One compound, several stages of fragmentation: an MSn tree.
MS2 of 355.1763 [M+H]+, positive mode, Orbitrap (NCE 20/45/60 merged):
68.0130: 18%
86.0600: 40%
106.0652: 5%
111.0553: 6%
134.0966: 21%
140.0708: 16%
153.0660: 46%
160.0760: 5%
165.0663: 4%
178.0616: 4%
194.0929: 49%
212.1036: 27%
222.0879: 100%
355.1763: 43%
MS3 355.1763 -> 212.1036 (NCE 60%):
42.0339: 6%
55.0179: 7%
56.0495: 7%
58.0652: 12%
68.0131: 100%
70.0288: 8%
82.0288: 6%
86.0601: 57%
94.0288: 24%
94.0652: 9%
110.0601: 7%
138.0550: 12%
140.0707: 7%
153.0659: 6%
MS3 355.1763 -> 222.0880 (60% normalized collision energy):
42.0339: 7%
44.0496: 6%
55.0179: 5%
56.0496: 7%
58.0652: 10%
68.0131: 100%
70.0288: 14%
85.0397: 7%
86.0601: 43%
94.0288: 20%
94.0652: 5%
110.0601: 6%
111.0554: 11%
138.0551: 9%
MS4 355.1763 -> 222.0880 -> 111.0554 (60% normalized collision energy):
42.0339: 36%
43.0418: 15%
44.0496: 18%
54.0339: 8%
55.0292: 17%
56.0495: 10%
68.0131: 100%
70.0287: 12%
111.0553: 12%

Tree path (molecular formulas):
C19H23N4O3+ -(C9H11N)-> C10H12N3O3+ -(C5H5NO2)-> C5H7N2O+
Formula	C19H22N4O3
Class	Organoheterocyclic compounds / Indoles and derivatives
Smiles	c1(CC(=O)N2c3ccccc3CC2C)nc(=O)cc(N2CCOCC2)[nH]1
